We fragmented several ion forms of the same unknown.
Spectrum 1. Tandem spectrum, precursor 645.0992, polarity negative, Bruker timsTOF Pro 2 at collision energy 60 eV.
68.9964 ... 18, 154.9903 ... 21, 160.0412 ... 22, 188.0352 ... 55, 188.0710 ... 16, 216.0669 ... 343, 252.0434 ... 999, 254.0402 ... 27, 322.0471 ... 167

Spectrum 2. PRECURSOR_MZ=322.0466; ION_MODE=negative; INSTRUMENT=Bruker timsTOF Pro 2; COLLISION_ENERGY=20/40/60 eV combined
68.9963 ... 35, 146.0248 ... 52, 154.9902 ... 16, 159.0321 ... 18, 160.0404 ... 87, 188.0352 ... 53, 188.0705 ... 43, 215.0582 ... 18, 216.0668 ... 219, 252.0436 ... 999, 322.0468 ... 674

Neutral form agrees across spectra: 323.0532 from 645.0992 as [2M-H]-, 323.0539 from 322.0466 as [M-H]-.
Which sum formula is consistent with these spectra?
C13H13ClF3NO3
Identify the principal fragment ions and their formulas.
from the [M-H]- precursor, 252.0436 C12H11ClNO3-, 216.0668 C12H10NO3-, 188.0352 C10H6NO3-, 160.0404 C9H6NO2-, 146.0248 C8H4NO2-
Give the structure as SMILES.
O=C(c1cc(O)ccc1Cl)N1CCCC(O)(C(F)(F)F)C1
